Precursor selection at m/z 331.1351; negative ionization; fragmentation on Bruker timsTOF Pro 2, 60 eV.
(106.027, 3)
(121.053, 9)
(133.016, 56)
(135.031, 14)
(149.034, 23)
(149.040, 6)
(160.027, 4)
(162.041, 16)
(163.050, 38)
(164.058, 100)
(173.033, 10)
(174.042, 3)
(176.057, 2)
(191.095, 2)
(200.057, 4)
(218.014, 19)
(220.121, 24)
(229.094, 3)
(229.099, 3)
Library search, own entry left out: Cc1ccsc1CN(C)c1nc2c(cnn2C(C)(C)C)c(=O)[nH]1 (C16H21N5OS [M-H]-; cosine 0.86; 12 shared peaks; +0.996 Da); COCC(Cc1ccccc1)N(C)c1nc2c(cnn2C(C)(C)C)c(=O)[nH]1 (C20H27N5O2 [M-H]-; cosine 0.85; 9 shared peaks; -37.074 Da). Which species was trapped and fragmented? [M-H]-. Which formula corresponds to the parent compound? C15H20N6OS. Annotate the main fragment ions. 220.121 C10H14N5O-, 174.042 C7H4N5O-, 164.058 C6H6N5O-, 163.050 C6H5N5O-, 162.041 C6H4N5O-, 160.027 C6H2N5O-, 135.031 C5H3N4O-, 133.016 C5HN4O-. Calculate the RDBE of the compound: 9. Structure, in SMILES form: Cc1ncc(CN(C)c2nc3c(cnn3C(C)(C)C)c(=O)[nH]2)s1.
